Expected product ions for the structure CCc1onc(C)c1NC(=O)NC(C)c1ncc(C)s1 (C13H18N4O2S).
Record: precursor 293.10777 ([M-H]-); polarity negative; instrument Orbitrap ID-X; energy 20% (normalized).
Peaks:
"m/z","相対強度","帰属"
"84.04490","999","C4H6NO-"
"98.00642","639","C4H4NS-"
"252.08048","604",""
"41.99804","531","CNO-"
"167.02771","385","C7H7N2OS-"
"125.07144","267","C6H9N2O-"
"125.03501","173","C5H5N2O2-"
"264.06802","138","C11H12N4O2S-"
"112.03978","85",""
"126.04281","80","C5H6N2O2-"
"223.04120","63",""
"209.07449","45",""
"293.10776","38","C13H17N4O2S-"
"64.01865","38","C4H2N-"
"138.03026","29","C5H4N3O2-"
